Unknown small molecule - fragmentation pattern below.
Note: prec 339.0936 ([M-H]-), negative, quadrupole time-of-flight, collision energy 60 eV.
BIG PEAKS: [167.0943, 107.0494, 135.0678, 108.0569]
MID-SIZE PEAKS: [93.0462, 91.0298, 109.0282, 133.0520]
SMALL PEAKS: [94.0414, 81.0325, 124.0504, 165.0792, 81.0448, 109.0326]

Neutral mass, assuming [M-H]-: 339.0936 + 1.0073 = 340.1009 Da.
Mass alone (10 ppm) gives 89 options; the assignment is C14H17FN4O3S, error +1.0 ppm, RDBE 8.
Candidate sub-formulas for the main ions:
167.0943 C7H11N4O-, loss of C7H5FO2S
135.0678 C6H7N4-, loss of C8H9FO3S
133.0520 C6H5N4-, loss of C8H11FO3S
108.0569 C5H6N3-, loss of C9H10FNO3S
93.0462 C5H5N2-, loss of C9H11FN2O3S
91.0298 C5H3N2-, loss of C9H13FN2O3S
Explained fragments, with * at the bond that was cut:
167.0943 *N1CC(OC)C(c2c[nH]nn2)C1
135.0678 *C1CN(*)CC1c1c[nH]nn1
133.0520 *C1CN(*)CC1c1c[nH]nn1
The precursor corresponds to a C14H17FN4O3S species with structure COC1CN(S(=O)(=O)Cc2ccc(F)cc2)CC1c1c[nH]nn1.
